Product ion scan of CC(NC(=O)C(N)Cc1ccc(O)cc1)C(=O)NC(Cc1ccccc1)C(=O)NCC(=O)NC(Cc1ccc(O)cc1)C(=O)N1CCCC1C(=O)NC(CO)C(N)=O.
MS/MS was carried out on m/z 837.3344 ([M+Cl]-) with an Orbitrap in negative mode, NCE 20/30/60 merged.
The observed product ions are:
(144.077,1000) <C5H10N3O2->
(170.093,362)
(199.087,573) <C12H11N2O->
(250.118,853)
(380.159,452)
(397.186,718)
(771.345,455) <C39H47N8O9->
(801.356,483) <C40H49N8O10->
